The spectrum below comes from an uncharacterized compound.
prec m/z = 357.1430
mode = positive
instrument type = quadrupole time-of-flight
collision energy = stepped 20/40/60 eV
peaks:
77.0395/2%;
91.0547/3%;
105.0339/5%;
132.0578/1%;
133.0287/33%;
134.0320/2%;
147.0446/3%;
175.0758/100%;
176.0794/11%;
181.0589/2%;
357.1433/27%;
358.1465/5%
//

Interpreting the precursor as [M+H]+ gives M = 357.1430 - 1.0073, i.e. 356.1357 Da.
Elemental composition C17H19F3N2O3 (+2.7 ppm, RDBE 8), picked from 79 formulas within 10 ppm.
Fragment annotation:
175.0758 C11H11O2+, loss of C6H9F3N2O
133.0287 C8H5O2+, loss of C9H15F3N2O
105.0339 C7H5O+, loss of C10H15F3N2O2; benzoyl
Taken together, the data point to CC1(C)COc2c(C(=O)N3CCN(CC(F)(F)F)C(=O)C3)cccc21 (C17H19F3N2O3).
